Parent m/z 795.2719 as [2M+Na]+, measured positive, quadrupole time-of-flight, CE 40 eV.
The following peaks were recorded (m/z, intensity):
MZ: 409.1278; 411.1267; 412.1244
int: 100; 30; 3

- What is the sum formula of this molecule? C21H23ClN2O3
